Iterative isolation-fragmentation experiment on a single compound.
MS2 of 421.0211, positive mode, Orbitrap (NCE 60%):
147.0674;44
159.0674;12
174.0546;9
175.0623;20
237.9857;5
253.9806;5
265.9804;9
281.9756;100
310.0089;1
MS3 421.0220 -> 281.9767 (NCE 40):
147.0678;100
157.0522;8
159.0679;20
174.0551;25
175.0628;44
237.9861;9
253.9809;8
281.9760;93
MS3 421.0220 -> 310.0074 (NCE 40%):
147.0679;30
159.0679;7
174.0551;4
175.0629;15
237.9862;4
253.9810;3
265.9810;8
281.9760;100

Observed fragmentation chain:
C18H18BrN2O3S+ -(C7H9NS)-> C11H9BrNO3+
C18H18BrN2O3S+ -(C5H5NS)-> C13H13BrNO3+
1. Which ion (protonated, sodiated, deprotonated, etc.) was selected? [M+H]+
2. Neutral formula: C18H17BrN2O3S
3. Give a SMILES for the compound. CCOC(=O)c1c(CSc2ccccn2)n(C)c2cc(Br)c(O)cc12
